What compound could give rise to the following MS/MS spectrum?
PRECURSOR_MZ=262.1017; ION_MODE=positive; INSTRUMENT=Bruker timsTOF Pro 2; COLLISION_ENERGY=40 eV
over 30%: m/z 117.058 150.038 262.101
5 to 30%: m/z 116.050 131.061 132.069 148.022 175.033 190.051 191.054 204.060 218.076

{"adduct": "[M+H]+", "neutral_mass": "261.0936", "precursor_ion": "C13H16N3OS+", "fragments": "218.076 C11H12N3S+, 204.060 C10H10N3S+, 175.033 C9H7N2S+", "neutral_losses": "C4H9NO (morpholine) to 175.033", "formula": "C13H15N3OS", "rdbe": "8", "groups": "aniline nitrogen; pyridine; morpholine; thiazole", "smiles": "c1cnc(C)c(-c2csc(N3CCOCC3)n2)c1", "name": "4-[4-(2-methylpyridin-3-yl)-1,3-thiazol-2-yl]morpholine"}
